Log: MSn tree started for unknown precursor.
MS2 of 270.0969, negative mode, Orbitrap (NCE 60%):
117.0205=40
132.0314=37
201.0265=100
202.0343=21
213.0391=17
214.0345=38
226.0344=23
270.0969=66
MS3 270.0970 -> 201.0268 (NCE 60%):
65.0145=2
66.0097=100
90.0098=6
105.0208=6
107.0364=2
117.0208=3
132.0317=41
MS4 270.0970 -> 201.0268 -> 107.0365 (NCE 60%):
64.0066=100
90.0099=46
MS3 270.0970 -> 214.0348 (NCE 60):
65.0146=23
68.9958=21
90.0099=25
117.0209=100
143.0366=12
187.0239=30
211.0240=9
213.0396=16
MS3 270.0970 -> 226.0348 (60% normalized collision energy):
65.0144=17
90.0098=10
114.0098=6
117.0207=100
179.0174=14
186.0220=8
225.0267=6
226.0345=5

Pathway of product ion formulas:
C11H11F3N5- -(C4H8)-> C7H3F3N5-
C11H11F3N5- -(C3H8)-> C8H3F3N5-
Which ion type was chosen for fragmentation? [M-H]-
So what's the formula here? C11H12F3N5
Identify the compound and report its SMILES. FC(F)(F)c1nc(N2CCCCC2)c2[nH]cnc2n1
